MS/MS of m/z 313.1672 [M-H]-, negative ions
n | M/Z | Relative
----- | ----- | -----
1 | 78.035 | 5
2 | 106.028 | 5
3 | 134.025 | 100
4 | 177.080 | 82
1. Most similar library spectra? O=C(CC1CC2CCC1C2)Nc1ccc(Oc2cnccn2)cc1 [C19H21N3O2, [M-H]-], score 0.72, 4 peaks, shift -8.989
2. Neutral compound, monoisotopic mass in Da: 314.1743
3. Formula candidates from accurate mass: C17H22N4O2 (+0.6 ppm), C16H26O6 (+4.9 ppm), C10H27FN6S2 (+7.0 ppm), C9H27ClN8S (-7.4 ppm), C13H18N10 (+9.2 ppm); 29 CHNOPSFCl formulas within 10 ppm
4. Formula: C17H22N4O2
5. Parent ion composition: C17H21N4O2-
6. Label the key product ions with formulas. 134.025 C7H4NO2-, 106.028 C6H4NO-, 78.035 C5H4N-
7. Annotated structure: CC(C)C(=O)Nc1ccc(OCc2nnc(C3CC3)n2C)cc1
8. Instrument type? Bruker timsTOF Pro 2
9. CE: stepped 20/40/60 eV
10. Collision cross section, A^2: 177.3
